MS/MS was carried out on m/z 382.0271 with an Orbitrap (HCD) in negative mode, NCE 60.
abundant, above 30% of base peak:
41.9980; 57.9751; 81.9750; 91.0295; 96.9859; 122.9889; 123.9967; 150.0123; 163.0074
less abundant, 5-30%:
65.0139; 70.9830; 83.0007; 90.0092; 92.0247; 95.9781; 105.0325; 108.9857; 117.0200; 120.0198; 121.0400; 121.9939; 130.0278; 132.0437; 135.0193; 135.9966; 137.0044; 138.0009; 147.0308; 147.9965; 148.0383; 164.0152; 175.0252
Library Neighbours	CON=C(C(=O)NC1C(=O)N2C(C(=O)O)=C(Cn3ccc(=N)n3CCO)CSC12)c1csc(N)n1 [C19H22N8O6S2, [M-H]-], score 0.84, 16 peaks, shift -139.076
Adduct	[M-H]-
Candidate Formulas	C13H10FN5O6S (+2.1 ppm), C10H15Cl2N7O3S (+2.5 ppm), C15H7FN7O3P (+3.1 ppm), C13H13N5O5S2 (-3.7 ppm), C14H19Cl2NO5S (-4.5 ppm); 94 CHNOPSFCl formulas within 5 ppm
Formula	C13H13N5O5S2
Precursor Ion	C13H12N5O5S2-
Diagnostic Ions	41.9980 = cyanate
Class	Lactams / Beta lactams
Groups	carboxylic acid; amide; lactam; thioether; thiazole
Name	ceftizoxime
Smiles	CON=C(C(=O)NC1C(=O)N2C(C(=O)O)=CCSC12)c1csc(N)n1
